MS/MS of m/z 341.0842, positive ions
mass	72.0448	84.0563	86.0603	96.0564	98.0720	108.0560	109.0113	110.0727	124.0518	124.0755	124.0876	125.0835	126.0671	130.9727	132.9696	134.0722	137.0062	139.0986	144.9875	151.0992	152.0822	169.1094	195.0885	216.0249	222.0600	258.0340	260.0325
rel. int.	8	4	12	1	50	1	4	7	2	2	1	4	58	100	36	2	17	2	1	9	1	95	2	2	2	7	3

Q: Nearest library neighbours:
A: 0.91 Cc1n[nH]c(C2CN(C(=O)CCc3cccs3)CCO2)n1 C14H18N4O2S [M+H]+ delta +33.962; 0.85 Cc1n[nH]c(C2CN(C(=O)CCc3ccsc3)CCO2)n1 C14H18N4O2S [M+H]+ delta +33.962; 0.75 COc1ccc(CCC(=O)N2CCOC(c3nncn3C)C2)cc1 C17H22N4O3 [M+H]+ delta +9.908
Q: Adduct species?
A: [M+H]+
Q: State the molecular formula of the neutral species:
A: C14H17ClN4O2S
Q: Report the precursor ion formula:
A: C14H18ClN4O2S+
Q: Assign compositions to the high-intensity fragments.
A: 258.0340 C12H8N3O2S+, 169.1094 C7H13N4O+, 137.0062 C7H5OS+, 130.9727 C5H4ClS+, 126.0671 C5H8N3O+, 98.0720 C4H8N3+, 86.0603 C4H8NO+, 72.0448 C3H6NO+
Q: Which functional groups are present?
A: amide; morpholine; thiophene; aryl chloride
Q: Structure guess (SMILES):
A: Cc1n[nH]c(C2CN(C(=O)CCc3ccc(Cl)s3)CCO2)n1
Q: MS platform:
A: Bruker timsTOF Pro 2
Q: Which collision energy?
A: 40 eV
Q: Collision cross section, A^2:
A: 165.9
